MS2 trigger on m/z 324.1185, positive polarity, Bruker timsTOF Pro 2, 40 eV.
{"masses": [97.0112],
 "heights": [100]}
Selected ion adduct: [M+H]+. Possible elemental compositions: C14H17N3O6 (-1.6 ppm), C15H18FN3O2S (+2.6 ppm), C10H19ClFN7S (+5.3 ppm), C10H16F3N7S (-8.6 ppm), C9H19Cl2N9 (-8.7 ppm); 56 CHNOPSFCl formulas within 10 ppm. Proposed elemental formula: C15H18FN3O2S. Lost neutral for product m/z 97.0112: C10H14FN3O2. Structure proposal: O=C(Cc1ccon1)NCC1CC(F)CN1Cc1cccs1.
